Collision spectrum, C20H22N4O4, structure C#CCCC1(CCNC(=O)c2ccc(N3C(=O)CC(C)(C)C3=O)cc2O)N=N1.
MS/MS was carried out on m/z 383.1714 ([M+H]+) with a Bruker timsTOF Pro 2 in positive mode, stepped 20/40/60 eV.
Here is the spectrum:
77.039	8
78.034	3
80.049	2
83.049	5
91.055	8
93.070	3
106.029	8
108.045	3
134.024	5
136.040	28
162.019	25
190.087	5
200.071	7
218.082	6
246.076	100
263.103	5
326.139	3
355.165	12
CCS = 197.1
